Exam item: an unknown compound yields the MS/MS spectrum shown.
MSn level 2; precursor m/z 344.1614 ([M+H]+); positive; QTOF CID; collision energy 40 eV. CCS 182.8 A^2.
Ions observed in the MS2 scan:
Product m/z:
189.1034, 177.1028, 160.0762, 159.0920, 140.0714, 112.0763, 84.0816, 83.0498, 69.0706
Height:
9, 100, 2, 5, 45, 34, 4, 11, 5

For [M+H]+ the neutral molecule weighs 344.1614 - 1.0073 = 343.1541.
Of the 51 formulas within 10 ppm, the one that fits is C18H21N3O4 (+2.7 ppm, RDBE 10).
Assigned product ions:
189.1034 C11H13N2O+, loss of C7H9NO3
177.1028 C10H13N2O+, loss of C8H9NO3
140.0714 C7H10NO2+, loss of C11H12N2O2
112.0763 C6H10NO+, loss of C12H12N2O3
83.0498 C5H7O+, loss of C13H15N3O3
Which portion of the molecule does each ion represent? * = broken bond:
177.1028 *Nc1cccc(N2CCCC2=O)c1
140.0714 *CN1C(=O)C(C)C(C)C1=O
Answer: C18H21N3O4, C1(C)C(=O)N(CC(=O)Nc2cccc(N3CCCC3=O)c2)C(=O)C1C
Some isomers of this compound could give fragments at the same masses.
